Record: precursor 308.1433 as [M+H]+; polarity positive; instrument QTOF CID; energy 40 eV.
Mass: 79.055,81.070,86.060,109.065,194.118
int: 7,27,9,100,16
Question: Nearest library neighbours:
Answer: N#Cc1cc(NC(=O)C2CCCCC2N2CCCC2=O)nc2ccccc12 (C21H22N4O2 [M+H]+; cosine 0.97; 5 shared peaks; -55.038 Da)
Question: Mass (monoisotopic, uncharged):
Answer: 307.1354
Question: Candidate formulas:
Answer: C15H21N3O2S (+1.9 ppm), C13H26NO3PS (-3.5 ppm), C9H21ClF3N5O (-8.6 ppm); 32 CHNOPSFCl formulas within 10 ppm
Question: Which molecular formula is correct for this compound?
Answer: C15H21N3O2S
Question: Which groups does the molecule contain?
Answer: amide, lactam, thiazole
Question: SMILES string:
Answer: O=C(NCc1nccs1)C1CCCCC1N1CCCC1=O
